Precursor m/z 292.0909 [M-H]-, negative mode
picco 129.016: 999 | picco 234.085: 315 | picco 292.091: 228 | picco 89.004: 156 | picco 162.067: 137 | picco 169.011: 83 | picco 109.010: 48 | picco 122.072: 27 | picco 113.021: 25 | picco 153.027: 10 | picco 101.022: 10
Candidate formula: C14H13F2N3O2
Fragment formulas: 234.085 C12H10F2N3-; 169.011 C8H3F2O2-; 162.067 C8H8N3O-; 129.016 C6H3F2O-; 109.010 C6H2FO-
Please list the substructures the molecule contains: amide; benzene ring; pyrazole; aryl fluoride
Resolved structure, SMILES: O=C(COc1ccc(F)c(F)c1)Nc1n[nH]cc1C1CC1
Assigned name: N-(4-cyclopropyl-1H-pyrazol-3-yl)-2-(3,4-difluorophenoxy)acetamide
Instrument: Bruker timsTOF Pro 2
Energy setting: 20/40/60 eV combined
CCS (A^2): 164.8
